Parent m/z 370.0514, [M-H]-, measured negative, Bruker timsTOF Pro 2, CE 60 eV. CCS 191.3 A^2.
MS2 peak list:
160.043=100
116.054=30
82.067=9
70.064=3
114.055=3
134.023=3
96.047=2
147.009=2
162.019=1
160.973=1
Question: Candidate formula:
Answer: C16H18ClNO5S
Question: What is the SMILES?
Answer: O=C(Cc1cc(Cl)c2c(c1)OCCO2)NC1(C(=O)O)CCSCC1
